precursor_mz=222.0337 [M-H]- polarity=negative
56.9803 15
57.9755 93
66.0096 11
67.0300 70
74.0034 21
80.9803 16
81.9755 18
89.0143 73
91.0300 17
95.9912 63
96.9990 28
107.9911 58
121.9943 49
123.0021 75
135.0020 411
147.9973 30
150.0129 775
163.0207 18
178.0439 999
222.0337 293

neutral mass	223.0415
candidate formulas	C8H11ClFNO3 (-0.8 ppm), C6H7F2N3O4 (+2.3 ppm), C9H9N3O2S (-2.6 ppm), C11H10ClNO2 (+4.3 ppm); 7 CHNOPSFCl formulas within 5 ppm
formula	C9H9N3O2S
precursor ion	C9H8N3O2S-
smiles	CC(Nc1ncnc2sccc12)C(=O)O
instrument	Orbitrap ID-X, MSn scans merged into one pseudo-MS2
collision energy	stepped or merged NCE 20/30/40/60
